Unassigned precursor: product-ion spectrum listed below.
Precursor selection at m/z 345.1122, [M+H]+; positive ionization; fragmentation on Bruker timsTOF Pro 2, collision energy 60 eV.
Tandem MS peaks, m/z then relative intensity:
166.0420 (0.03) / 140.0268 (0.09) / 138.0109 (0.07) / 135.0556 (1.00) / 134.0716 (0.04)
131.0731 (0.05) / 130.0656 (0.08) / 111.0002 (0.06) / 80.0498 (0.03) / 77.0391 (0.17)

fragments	140.0268 C7H7ClN+, 138.0109 C7H5ClN+, 135.0556 C7H7N2O+, 134.0716 C7H8N3+, 131.0731 C9H9N+, 130.0656 C9H8N+, 111.0002 C6H4Cl+, 77.0391 C6H5+
formula	C17H17ClN4O2
rdbe	11
smiles	O=C(NC1CCN(c2cccc(Cl)c2)C1=O)c1n[nH]c2c1CCC2
